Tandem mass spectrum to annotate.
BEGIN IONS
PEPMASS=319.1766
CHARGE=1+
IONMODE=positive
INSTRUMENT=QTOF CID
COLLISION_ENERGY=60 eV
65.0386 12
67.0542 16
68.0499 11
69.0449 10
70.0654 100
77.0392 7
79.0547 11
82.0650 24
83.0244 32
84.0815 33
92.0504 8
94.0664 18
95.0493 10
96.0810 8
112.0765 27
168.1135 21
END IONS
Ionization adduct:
[M+H]+
Monoisotopic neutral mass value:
318.1692
Formula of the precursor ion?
C16H23N4O3+
Which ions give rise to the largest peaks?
112.0765 C6H10NO+, 84.0815 C5H10N+, 83.0244 C3H3N2O+, 82.0650 C5H8N+, 70.0654 C4H8N+
Identify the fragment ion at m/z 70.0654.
C4H8N+
Loss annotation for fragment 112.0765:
C10H13N3O2
Fingerprint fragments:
84.0815 = tetrahydropyridinium (piperidine type), 70.0654 = pyrrolinium (proline/pyrrolidine immonium)
Formula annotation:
C16H22N4O3
How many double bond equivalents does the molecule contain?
8
Anyone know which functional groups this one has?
amide, lactam, piperidine
Predicted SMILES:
Cc1noc(C2CCN(C(=O)C3CC(=O)N(C4CC4)C3)CC2)n1
